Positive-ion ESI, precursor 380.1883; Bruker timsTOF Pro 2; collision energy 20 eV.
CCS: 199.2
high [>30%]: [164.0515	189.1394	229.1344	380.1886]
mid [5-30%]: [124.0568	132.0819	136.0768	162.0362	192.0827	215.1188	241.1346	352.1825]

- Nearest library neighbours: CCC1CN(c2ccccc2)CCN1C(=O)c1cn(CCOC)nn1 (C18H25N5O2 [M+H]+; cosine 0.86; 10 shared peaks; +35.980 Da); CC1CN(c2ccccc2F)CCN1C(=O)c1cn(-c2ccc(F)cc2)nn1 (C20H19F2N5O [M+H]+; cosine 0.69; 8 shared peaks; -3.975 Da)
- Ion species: [M+H]+
- From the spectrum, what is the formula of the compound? C21H22FN5O
- How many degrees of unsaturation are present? 13
- Proposed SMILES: c1ccc(N2CCN(C(=O)c3cn(-c4ccc(F)cc4)nn3)C(CC)C2)cc1
